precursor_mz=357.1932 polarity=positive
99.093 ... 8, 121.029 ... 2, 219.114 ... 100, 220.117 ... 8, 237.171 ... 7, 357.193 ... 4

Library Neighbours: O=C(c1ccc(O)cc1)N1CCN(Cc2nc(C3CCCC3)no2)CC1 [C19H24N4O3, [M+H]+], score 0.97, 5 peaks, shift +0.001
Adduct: [M+H]+
Formula: C19H24N4O3
Fragments: 237.171 C12H21N4O+, 219.114 C12H15N2O2+, 99.093 C5H11N2+
Smiles: O=C(c1ccccc1O)N1CCN(Cc2nc(C3CCCC3)no2)CC1
Instrument: Bruker timsTOF Pro 2
Collision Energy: 20 eV
Ccs: 192.9
